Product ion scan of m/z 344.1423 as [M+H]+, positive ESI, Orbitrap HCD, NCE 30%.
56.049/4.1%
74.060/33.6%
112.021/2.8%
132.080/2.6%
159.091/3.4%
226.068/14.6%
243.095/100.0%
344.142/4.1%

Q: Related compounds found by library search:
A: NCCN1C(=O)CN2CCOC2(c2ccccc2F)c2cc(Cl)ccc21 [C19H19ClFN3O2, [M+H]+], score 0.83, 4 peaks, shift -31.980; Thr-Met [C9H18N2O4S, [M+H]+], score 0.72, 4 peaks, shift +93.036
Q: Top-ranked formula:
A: C18H21N3O2S
Q: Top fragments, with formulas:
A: 243.095 C14H15N2S+; 226.068 C14H12NS+; 159.091 C10H11N2+; 74.060 C3H8NO+; 56.049 C3H6N+
Q: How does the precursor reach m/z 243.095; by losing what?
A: C4H7NO2
Q: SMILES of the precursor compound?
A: Cc1ccc(C2=NN(C(=O)CNCCO)C(c3cccs3)C2)cc1
